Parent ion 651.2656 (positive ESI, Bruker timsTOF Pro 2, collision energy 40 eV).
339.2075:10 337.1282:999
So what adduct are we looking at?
[2M+Na]+
Exact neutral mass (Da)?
314.1379
Which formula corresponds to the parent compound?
C16H18N4O3
Which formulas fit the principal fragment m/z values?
337.1282 C16H18N4NaO3+
